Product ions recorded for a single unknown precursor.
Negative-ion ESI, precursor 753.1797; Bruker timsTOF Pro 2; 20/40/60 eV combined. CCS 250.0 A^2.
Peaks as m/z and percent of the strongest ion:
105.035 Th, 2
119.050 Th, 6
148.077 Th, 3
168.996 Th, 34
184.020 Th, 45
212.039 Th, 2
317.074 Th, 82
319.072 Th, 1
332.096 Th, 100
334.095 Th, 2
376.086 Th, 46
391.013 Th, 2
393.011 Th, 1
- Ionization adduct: [2M-H]-
- Neutral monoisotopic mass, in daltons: 377.0933
- Dominant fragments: 376.086 C18H18NO6S-; 332.096 C17H18NO4S-; 168.996 C7H5O3S-; 119.050 C8H7O-
- Identify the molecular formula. C18H19NO6S
- Anyone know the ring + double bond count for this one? 10
- In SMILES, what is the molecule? COc1ccc(CC(=O)O)cc1S(=O)(=O)N1CCOc2cc(C)ccc21
